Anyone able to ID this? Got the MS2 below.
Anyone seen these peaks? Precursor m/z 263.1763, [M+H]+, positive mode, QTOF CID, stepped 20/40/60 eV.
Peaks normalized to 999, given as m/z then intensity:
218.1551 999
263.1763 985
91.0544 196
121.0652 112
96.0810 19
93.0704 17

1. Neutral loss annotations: CH3NO (formamide (or NH3 + CO)) to 218.1551
2. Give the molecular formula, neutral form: C15H22N2O2
3. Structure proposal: COc1ccccc1CC1CCCN(CC(N)=O)C1
